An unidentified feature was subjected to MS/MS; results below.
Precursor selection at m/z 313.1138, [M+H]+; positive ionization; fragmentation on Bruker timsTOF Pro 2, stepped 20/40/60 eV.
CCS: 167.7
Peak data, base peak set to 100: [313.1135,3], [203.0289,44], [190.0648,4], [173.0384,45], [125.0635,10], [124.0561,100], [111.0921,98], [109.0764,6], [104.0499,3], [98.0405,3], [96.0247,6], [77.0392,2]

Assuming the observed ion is [M+H]+, M is 313.1138 - 1.0073 = 312.1065 Da.
Taking C13H17FN4O2S from the 50 candidates at 10 ppm (+2.9 ppm error, RDBE 7).
Working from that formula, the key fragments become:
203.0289 C7H8FN2O2S+, loss of C6H10N2
173.0384 C6H9N2O2S+, loss of C7H9FN2
124.0561 C7H7FN+, loss of C6H11N3O2S
111.0921 C6H11N2+, loss of C7H7FN2O2S
109.0764 C6H9N2+, loss of C7H9FN2O2S
Here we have N-[1-(3-fluoropyridin-2-yl)ethyl]-1,3,5-trimethyl-1H-pyrazole-4-sulfonamide, C13H17FN4O2S, whose SMILES is Cc1nn(C)c(C)c1S(=O)(=O)NC(C)c1ncccc1F.
